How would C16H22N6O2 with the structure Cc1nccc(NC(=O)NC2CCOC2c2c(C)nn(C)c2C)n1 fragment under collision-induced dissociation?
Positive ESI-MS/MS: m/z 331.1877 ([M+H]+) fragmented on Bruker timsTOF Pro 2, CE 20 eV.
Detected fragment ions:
BEGIN PEAKS
111.092 / 49,
136.051 / 17,
196.145 / 17,
207.160 / 12,
221.104 / 100,
222.124 / 36,
236.139 / 26,
331.187 / 21
END PEAKS
CCS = 177.6
